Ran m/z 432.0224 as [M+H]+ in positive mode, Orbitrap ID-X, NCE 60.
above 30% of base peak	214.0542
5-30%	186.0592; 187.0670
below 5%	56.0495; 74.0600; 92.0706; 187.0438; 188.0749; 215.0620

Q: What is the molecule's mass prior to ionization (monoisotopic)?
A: 431.0142
Q: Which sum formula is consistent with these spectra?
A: C15H15FIN3O3
Q: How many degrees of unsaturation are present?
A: 9
Q: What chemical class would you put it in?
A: Organoheterocyclic compounds > Pyridines and derivatives > Pyridinecarboxylic acids and derivatives
Q: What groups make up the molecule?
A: amide, alcohol, aniline nitrogen, benzene ring, pyridine, aryl fluoride
Q: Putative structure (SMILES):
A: O=C(NCC(O)CO)c1ccncc1Nc1ccc(I)cc1F
Q: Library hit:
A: Pimasertib
